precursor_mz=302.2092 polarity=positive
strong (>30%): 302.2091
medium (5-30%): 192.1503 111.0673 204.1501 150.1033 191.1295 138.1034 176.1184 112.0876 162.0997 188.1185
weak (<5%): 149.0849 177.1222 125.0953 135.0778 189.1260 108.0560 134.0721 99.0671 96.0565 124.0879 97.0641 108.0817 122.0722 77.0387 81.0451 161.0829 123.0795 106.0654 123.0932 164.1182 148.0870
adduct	[M+H]+
neutral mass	301.2015
formula	C15H23N7
fragments	204.1501 C12H18N3+, 192.1503 C11H18N3+, 111.0673 C4H7N4+
smiles	CC(C)c1n[nH]c(C2CN(c3ncnn3C)CC2C2CC2)n1
name	5-[(3R,4R)-4-cyclopropyl-1-(1-methyl-1H-1,2,4-triazol-5-yl)pyrrolidin-3-yl]-3-(propan-2-yl)-1H-1,2,4-triazole
instrument	Bruker timsTOF Pro 2
collision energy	20/40/60 eV combined
ccs	170.9
